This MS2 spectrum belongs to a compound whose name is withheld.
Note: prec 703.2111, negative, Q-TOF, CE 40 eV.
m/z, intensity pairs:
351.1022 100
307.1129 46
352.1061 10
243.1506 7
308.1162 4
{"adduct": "[2M-H]-", "formula": "C16H20N2O5S", "groups": "carboxylic acid, amide, sulfonamide, benzene ring, piperidine", "smiles": "C(=O)(O)C1CCCN(S(=O)(=O)C2CN(C(=O)c3ccccc3)C2)C1"}
